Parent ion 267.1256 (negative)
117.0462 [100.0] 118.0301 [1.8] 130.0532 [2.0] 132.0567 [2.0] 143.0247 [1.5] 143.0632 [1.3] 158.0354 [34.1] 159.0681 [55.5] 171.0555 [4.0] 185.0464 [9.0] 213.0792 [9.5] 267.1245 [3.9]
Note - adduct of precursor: [M-H]-. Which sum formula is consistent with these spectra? C15H16N4O. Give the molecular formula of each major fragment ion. 213.0792 C11H9N4O-; 185.0464 C9H5N4O-; 159.0681 C8H7N4-. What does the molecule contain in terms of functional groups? amide, benzene ring. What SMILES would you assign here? O=C(Nc1ccc(-n2cncn2)cc1)C1CC=CCC1. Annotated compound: N-[4-(1H-1,2,4-triazol-1-yl)phenyl]cyclohex-3-ene-1-carboxamide. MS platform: Bruker timsTOF Pro 2. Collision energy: 40 eV. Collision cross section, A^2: 168.1.
